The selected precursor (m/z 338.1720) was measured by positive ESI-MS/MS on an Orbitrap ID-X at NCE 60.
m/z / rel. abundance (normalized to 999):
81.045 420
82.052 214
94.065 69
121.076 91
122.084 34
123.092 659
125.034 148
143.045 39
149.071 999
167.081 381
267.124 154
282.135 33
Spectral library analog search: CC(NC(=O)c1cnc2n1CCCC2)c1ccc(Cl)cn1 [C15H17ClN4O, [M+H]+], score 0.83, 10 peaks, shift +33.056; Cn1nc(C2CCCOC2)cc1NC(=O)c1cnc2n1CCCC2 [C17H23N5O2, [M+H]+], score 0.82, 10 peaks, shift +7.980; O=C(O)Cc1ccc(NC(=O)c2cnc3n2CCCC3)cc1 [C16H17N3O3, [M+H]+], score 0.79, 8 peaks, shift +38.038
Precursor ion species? [M+H]+
Neutral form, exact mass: 337.1651
Which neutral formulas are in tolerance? C17H19N7O (-1.1 ppm), C22H21F2N (+1.5 ppm), C14H25F2N3O2S (+3.5 ppm); 17 CHNOPSFCl formulas within 5 ppm
Formula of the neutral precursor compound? C17H19N7O
Identify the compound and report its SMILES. CCn1nnnc1-c1cccc(NC(=O)c2cnc3n2CCCC3)c1
